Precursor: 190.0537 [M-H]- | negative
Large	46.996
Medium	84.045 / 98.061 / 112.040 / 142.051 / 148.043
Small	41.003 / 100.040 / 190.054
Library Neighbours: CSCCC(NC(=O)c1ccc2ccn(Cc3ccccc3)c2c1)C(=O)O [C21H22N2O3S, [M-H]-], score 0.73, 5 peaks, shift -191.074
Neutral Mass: 191.0616
Candidate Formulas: C8H6FN5 (+1.3 ppm), C7H13NO3S (-3.3 ppm), C5H7F2N5O (-4.7 ppm)
Formula: C7H13NO3S
Fragments: 148.043 C5H10NO2S-; 142.051 C6H8NO3-; 98.061 C5H8NO-; 84.045 C4H6NO-; 46.996 CH3S-
Rdbe: 2
Class: Carboxylic acids and derivatives / Amino acids, peptides, and analogues
Groups: carboxylic acid; amide; thioether
Name: N-Acetyl-L-methionine
Smiles: CSCCC(NC(C)=O)C(=O)O
Instrument: Orbitrap ID-X
Collision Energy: NCE 30%
